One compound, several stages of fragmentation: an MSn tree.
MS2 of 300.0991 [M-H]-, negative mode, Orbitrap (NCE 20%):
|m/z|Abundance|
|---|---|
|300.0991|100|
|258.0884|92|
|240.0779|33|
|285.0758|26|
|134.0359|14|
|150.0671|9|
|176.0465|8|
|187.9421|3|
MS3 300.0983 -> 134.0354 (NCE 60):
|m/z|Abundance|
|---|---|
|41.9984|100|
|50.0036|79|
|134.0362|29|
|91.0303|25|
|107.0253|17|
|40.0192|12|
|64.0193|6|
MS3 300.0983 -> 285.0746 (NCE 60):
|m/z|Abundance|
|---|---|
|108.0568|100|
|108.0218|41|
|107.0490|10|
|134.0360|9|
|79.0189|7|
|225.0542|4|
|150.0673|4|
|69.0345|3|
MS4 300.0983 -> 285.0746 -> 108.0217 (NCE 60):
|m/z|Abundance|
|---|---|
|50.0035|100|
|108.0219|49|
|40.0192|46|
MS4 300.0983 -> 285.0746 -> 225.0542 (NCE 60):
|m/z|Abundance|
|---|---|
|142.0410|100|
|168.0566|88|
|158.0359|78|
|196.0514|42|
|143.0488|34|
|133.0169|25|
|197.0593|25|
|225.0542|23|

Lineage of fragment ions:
C15H14N3O4- -(CH3)-> C14H11N3O4- -(C2H4O2)-> C12H7N3O2-
Neutral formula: C15H15N3O4. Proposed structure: COc1ccc(Oc2ncccc2NC(C)=O)c(C(N)=O)c1.
